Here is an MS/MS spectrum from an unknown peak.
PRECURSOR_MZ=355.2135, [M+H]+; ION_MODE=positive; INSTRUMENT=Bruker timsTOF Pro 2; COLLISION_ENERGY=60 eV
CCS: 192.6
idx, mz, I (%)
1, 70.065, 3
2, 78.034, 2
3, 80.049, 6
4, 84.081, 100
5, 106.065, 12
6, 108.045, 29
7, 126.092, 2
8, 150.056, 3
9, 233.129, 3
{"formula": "C20H26N4O2", "smiles": "CC(=O)N1CCCCC1c1ccc(C(=O)NC(C)c2ccccn2)n1C"}
